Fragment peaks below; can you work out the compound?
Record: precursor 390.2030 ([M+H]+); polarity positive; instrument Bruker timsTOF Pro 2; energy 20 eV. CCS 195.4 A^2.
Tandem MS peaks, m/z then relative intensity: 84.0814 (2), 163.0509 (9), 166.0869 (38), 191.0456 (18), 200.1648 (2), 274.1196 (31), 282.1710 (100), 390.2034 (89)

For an [M+H]+ ion, the uncharged species has mass 390.2030 - 1.0073 = 389.1957 Da.
There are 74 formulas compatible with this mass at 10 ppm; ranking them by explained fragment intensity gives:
C20H27N3O5 +1.7 ppm, 100%
C18H32NO6P -2.6 ppm, 100%
C19H32ClNO5 -3.0 ppm, 100%
C18H24FN7O2 -4.7 ppm, 100%
Coverage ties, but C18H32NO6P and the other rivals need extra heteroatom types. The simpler C20H27N3O5 is right (+1.7 ppm; RDBE 9).
MS2 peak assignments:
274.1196 C14H16N3O3+, loss of C6H12O2
191.0456 C9H7N2O3+, loss of C11H21NO2
166.0869 C9H12NO2+, loss of C11H16N2O3
163.0509 C8H7N2O2+, loss of C12H21NO3
What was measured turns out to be o1cccc1-c1noc(CCC(=O)N2CCC(OCC3CCCCO3)CC2)n1, i.e. C20H27N3O5.
